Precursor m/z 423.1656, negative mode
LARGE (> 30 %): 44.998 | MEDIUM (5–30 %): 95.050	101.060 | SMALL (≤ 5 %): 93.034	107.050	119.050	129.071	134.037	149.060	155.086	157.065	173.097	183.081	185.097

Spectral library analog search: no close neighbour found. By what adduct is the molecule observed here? [M+HCOO]-. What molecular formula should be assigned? C20H26O7. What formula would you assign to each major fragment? 101.060 C5H9O2-, 44.998 CHO2-. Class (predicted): Terpene lactones. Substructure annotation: ester; lactone; aldehyde; alcohol. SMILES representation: C=C1C(=O)OC2C=C(CO)CCC=C(C=O)C(O)C(OC(=O)C(C)CC)C12. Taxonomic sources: Lecocarpus pinnatifidus, Acanthospermum hispidum. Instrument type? Orbitrap ID-X. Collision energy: NCE 60%.
